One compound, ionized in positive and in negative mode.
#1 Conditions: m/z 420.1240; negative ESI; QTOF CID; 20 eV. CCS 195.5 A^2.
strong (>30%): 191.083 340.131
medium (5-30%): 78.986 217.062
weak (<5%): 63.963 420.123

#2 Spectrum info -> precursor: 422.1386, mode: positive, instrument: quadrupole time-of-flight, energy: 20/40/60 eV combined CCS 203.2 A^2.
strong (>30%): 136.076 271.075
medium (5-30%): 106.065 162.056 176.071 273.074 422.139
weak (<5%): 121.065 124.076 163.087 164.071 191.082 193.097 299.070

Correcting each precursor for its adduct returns 421.1313 from 420.1240 as [M-H]-, 421.1313 from 422.1386 as [M+H]+.
{"formula": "C19H23N3O6S", "fragments": "from the [M+H]+ precursor, 193.097 C10H13N2O2+, 176.071 C10H10NO2+, 162.056 C9H8NO2+, 136.076 C8H10NO+, 106.065 C7H8N+", "smiles": "COc1cccc(NC(=O)CN(CC(=O)Nc2cccc(OC)c2)S(C)(=O)=O)c1"}
